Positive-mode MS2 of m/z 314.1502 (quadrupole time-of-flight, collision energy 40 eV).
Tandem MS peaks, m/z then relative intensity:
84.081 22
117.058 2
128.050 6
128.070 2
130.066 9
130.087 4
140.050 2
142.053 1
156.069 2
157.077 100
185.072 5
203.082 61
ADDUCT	[M+H]+
NEUTRAL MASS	313.1426
PRECURSOR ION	C17H20N3O3+
FRAGMENTS	203.082 C11H11N2O2+; 185.072 C11H9N2O+; 157.077 C10H9N2+; 130.087 C6H12NO2+; 128.050 C9H6N+; 84.081 C5H10N+
DIAGNOSTIC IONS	84.081 = tetrahydropyridinium (piperidine type)
FORMULA	C17H19N3O3
RDBE	10
GROUPS	carboxylic acid; amide; benzene ring; piperidine; pyrazole
SMILES	O=C(O)C1CCCCN1C(=O)Cc1cnn(-c2ccccc2)c1
